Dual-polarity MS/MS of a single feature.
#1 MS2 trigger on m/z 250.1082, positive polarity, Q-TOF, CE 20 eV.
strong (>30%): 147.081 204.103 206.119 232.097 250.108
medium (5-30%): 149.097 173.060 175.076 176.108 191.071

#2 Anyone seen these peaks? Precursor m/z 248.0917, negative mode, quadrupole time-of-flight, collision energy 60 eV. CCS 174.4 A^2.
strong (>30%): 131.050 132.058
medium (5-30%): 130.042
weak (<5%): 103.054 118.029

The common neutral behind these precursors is 249.1009 from 250.1082 as [M+H]+; 249.0990 from 248.0917 as [M-H]-.
formula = C13H15NO4
fragments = from the [M+H]+ precursor, 232.097 C13H14NO3+; 206.119 C12H16NO2+; 204.103 C12H14NO2+; 173.060 C11H9O2+; 147.081 C10H11O+
smiles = COc1ccc(C2C(C(=O)O)CC(=O)N2C)cc1
